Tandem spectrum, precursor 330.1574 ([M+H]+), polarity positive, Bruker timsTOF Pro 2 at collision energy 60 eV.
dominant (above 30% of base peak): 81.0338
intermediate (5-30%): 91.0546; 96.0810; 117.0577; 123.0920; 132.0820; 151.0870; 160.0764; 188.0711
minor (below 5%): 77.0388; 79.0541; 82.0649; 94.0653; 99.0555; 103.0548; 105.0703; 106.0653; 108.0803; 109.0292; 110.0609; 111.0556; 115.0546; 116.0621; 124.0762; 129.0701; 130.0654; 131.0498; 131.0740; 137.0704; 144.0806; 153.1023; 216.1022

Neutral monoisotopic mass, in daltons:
329.1488
What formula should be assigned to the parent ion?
C16H20N5O3+
Formula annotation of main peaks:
188.0711 C11H10NO2+, 160.0764 C10H10NO+, 151.0870 C8H11N2O+, 123.0920 C7H11N2+, 81.0338 C5H5O+
What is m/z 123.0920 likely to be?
C7H11N2+
Neutral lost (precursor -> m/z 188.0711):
C5H10N4O
Give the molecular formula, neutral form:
C16H19N5O3
How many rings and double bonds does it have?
10
Functional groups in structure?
amide, lactam, piperidine, furan
Best-matching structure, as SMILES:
CN1CC2C(CCCN2C(=O)c2ccc(Cn3ccnn3)o2)C1=O
